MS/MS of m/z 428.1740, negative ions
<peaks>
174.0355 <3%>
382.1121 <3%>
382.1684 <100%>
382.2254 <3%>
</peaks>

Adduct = [M+HCOO]-
Neutral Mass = 383.1758
Formula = C20H22FN5O2
Precursor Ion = C21H23FN5O4-
Fragments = 382.1684 C20H21FN5O2-; 174.0355 C10H5FNO-
Smiles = CC(=O)Nc1cn[nH]c1C1CCCN(C(=O)Cc2c[nH]c3cc(F)ccc23)C1
Instrument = Orbitrap ID-X
Collision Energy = 15% (normalized)
